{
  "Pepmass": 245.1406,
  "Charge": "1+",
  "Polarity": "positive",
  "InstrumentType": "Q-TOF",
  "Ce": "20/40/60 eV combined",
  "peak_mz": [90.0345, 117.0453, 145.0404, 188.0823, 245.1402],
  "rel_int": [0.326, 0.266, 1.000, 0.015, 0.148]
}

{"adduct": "[M+H]+", "neutral_mass": "244.1324", "precursor_ion": "C13H17N4O+", "fragments": "145.0404 C8H5N2O+, 117.0453 C7H5N2+", "formula": "C13H16N4O", "rdbe": "8", "groups": "amide, secondary amine, benzene ring, piperazine, pyrazole", "smiles": "CC1CN(C(=O)c2cccc3cn[nH]c23)CCN1"}
